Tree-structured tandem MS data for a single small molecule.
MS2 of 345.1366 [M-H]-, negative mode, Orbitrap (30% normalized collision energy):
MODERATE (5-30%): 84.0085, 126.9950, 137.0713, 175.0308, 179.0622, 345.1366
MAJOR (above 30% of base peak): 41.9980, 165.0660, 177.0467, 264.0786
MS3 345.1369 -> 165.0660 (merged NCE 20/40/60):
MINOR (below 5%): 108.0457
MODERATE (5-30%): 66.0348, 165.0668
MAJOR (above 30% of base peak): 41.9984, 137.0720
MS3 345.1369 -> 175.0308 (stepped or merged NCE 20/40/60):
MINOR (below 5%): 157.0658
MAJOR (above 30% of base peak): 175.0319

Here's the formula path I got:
C19H22ClN2O2- -(C11H13Cl)-> C8H9N2O2-
{"formula": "C19H23ClN2O2", "smiles": "Cn1cccc1C(O)CNC(=O)C1(c2ccc(Cl)cc2)CCCC1"}
